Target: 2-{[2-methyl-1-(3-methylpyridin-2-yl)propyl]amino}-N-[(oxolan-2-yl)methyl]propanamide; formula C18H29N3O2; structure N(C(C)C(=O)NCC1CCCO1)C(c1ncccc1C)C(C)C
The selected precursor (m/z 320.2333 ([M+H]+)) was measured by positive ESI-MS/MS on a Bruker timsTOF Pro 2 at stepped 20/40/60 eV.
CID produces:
30-100%:
148.113 [C10H14N+],191.155 [C12H19N2+],320.234 [C18H30N3O2+]
5-30%:
106.065 [C7H8N+],107.073 [C7H9N+],118.066,132.081 [C9H10N+],133.088 [C9H11N+]
0-5%:
79.054 [C6H7+],92.050 [C6H6N+],102.092 [C5H12NO+],120.081 [C8H10N+],219.150 [C13H19N2O+]
